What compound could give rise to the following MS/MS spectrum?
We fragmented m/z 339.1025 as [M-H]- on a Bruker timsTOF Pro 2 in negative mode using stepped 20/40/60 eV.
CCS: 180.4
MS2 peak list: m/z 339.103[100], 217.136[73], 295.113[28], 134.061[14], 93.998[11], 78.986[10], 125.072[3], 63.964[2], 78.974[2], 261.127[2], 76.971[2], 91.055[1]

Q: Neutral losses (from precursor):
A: CO2 (carbon dioxide) to 295.113
Q: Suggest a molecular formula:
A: C15H20N2O5S
Q: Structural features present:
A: carboxylic acid; amide; sulfonamide; benzene ring; pyrrolidine
Q: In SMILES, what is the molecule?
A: Cc1cc(C(=O)O)cc(C(=O)NCC2CCN(S(C)(=O)=O)C2)c1
